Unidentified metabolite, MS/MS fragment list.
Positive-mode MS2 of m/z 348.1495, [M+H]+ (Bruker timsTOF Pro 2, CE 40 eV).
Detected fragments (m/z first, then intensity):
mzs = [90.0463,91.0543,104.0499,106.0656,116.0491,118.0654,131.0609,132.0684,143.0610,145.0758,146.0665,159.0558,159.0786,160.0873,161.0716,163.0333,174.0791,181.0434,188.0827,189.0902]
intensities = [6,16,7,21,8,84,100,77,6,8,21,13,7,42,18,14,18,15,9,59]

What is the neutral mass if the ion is [M+H]+? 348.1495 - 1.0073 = 347.1422 Da.
Formula: C16H21N5O2S, +1.8 ppm, RDBE 9 (one of 65 candidates at 10 ppm).
Peak-by-peak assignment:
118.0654 C8H8N+, loss of C8H14N4O2S
116.0491 C8H6N+, loss of C8H16N4O2S
106.0656 C7H8N+, loss of C9H14N4O2S
104.0499 C7H6N+, loss of C9H16N4O2S
91.0543 C7H7+, loss of C9H15N5O2S; benzyl/tropylium
Explained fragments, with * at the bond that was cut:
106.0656 *Cc1cccc(N*)c1
104.0499 *Cc1cccc(N*)c1
91.0543 *Cc1cccc(*)c1
Formula C16H21N5O2S - structure O=C(Cn1cnnn1)Nc1cccc(CS(=O)C2CCCCC2)c1.
